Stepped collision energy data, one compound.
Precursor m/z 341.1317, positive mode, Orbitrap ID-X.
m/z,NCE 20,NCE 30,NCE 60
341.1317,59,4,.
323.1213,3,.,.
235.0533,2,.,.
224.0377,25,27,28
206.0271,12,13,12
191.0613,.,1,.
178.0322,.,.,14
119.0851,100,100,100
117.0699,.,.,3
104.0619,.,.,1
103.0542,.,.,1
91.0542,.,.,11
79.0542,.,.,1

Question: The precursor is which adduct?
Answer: [M+H]+
Question: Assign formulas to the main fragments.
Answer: 206.0271 C10H8NO2S+, 178.0322 C9H8NOS+, 119.0851 C9H11+, 91.0542 C7H7+
Question: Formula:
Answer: C19H20N2O2S
Question: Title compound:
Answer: N-[(2,5-DIMETHYLPHENYL)METHYL]-2,5-DIMETHYL-4-OXO-4H,5H-THIENO[3,2-C]PYRIDINE-3-CARBOXAMIDE
Question: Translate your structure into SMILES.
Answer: Cc1ccc(C)c(CNC(=O)c2c(C)sc3ccn(C)c(=O)c23)c1
